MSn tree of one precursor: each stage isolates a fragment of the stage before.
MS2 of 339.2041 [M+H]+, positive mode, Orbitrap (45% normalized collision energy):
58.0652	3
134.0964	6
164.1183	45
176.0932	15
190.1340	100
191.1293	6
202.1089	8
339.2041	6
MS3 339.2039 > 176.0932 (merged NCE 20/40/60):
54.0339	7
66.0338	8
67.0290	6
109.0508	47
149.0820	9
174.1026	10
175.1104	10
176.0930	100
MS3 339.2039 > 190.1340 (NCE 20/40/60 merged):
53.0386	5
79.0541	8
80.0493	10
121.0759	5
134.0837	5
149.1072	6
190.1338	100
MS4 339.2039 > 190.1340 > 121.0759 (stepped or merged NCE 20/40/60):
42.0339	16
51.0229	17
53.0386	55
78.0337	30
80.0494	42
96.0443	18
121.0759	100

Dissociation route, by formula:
C17H23N8+ -(C9H13N3)-> C8H10N5+
C17H23N8+ -(C6H7N5)-> C11H16N3+ -(C4H7N)-> C7H9N2+
Q: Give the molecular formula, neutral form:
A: C17H22N8
Q: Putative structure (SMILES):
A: Cc1cc(N2CCN(c3nc(C)nc(C)c3C)CC2)n2ncnc2n1
